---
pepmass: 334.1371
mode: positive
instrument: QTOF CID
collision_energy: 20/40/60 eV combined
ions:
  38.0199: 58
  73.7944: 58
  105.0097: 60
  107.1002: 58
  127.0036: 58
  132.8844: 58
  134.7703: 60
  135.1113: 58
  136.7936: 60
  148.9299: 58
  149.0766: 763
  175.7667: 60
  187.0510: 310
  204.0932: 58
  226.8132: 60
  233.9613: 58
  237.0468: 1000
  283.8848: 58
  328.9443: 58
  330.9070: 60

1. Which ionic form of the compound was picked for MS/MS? [M+H-H2O]+
2. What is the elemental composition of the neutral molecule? C17H19F2N3O3
3. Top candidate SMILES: n1[nH]cc(C(=O)N(C)CC(O)C2CC2)c1-c1cccc(OC(F)F)c1
